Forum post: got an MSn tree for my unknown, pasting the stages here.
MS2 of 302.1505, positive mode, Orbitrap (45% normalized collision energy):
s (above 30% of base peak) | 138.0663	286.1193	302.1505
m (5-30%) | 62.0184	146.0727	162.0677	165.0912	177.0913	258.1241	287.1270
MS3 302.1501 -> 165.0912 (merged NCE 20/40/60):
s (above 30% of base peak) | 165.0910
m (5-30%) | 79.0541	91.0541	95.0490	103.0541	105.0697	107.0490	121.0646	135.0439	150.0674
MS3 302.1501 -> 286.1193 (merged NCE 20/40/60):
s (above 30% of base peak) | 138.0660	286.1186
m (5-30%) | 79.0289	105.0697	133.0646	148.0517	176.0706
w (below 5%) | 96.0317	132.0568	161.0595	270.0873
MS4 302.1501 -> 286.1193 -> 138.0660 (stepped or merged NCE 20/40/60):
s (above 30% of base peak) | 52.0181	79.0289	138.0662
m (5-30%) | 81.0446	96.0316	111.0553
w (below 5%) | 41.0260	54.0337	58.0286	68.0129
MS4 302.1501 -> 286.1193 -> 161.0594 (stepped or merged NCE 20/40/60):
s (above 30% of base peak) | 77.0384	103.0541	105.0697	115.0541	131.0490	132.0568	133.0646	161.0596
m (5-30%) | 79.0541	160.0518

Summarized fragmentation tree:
C16H20N3O3+ -(C6H7N3O)-> C10H13O2+
C16H20N3O3+ -(CH4)-> C15H16N3O3+ -(C9H8O2)-> C6H8N3O+
C16H20N3O3+ -(CH4)-> C15H16N3O3+ -(C5H7N3O)-> C10H9O2+
What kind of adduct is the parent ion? [M+H]+. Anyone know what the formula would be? C16H19N3O3. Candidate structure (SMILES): COc1cc(N2CCc3cc(OC)c(OC)cc3C2)ncn1.
